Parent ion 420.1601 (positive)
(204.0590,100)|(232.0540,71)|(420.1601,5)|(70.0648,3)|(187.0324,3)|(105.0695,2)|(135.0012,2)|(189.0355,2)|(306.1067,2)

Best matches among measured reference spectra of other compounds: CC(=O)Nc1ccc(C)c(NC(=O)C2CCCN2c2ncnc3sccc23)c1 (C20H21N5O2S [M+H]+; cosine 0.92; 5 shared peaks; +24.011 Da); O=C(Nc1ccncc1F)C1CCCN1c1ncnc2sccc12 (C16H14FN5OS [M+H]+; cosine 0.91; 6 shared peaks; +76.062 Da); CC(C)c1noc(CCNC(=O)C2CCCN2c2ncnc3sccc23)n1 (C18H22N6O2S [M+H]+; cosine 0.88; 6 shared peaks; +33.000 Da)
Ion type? [M+H]+
Monoisotopic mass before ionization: 419.1528
Give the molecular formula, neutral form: C21H21N7OS
Ion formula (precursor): C21H22N7OS+
Structure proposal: O=C(NCc1cccc(Cn2cncn2)c1)C1CCCN1c1ncnc2sccc12
MS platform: Orbitrap ID-X
CE: NCE 20/30/60 merged
